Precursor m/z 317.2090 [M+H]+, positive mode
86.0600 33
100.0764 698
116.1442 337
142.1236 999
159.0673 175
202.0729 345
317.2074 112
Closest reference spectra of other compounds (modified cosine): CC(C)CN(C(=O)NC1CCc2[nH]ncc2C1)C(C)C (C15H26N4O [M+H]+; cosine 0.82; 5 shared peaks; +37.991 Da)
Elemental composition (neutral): C16H24N6O
Write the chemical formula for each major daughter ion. 202.0729 C9H8N5O+; 159.0673 C8H7N4+; 142.1236 C8H16NO+; 116.1442 C7H18N+; 100.0764 C5H10NO+
Which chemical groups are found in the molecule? urea; pyridine
Putative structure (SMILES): CC(C)CN(C(=O)NCc1cccnc1-n1cncn1)C(C)C
Title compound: 3-(2-methylpropyl)-3-(propan-2-yl)-1-{[2-(1H-1,2,4-triazol-1-yl)pyridin-3-yl]methyl}urea
Which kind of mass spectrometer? Bruker timsTOF Pro 2
Which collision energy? 20 eV
CCS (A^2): 176.7
